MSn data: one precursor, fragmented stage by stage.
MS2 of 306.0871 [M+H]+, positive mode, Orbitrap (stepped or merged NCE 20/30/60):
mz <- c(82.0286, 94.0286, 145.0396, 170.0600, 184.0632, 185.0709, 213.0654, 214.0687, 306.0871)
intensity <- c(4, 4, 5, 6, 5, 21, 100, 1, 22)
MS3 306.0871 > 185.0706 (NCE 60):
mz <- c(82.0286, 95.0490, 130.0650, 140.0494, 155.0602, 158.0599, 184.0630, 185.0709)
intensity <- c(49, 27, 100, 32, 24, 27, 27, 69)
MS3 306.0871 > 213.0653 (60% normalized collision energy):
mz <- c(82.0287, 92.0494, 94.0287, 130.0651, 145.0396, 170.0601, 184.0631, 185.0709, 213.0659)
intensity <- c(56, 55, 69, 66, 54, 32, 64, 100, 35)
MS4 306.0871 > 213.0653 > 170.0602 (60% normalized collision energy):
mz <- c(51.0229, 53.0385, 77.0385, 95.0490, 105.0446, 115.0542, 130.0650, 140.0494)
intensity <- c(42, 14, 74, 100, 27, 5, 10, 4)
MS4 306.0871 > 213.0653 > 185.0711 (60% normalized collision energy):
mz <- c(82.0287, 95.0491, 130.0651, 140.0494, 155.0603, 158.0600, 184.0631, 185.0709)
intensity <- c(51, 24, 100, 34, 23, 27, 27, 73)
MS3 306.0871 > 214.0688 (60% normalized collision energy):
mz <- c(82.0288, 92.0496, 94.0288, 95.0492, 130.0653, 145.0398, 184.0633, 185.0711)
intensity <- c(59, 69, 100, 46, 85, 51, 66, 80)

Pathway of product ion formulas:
C17H12N3O3+ -(C6H3NO2)-> C11H9N2O+
C17H12N3O3+ -(C5H3NO)-> C12H9N2O2+ -(CHNO)-> C11H8NO+
C17H12N3O3+ -(C5H3NO)-> C12H9N2O2+ -(CO)-> C11H9N2O+
Formula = C17H11N3O3
Smiles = O=c1c2ccccc2nc(-c2ccco2)n1N=Cc1ccco1
Name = 2-(2-furyl)-3-[(2-furylmethylene)amino]-4(3H)-quinazolinone
